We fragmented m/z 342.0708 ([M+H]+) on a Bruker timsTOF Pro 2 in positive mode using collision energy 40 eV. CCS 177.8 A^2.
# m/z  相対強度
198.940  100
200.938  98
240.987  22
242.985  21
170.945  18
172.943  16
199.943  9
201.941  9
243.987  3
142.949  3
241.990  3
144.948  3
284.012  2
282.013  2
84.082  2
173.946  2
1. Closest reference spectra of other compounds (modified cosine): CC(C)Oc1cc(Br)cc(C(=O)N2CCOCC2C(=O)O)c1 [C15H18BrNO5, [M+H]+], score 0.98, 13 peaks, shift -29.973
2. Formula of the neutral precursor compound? C15H20BrNO3
3. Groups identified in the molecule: amide; alcohol; benzene ring; piperidine; aryl bromide
4. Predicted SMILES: CC(C)Oc1cc(Br)cc(C(=O)N2CCC(O)CC2)c1
5. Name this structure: 1-[3-bromo-5-(propan-2-yloxy)benzoyl]piperidin-4-ol
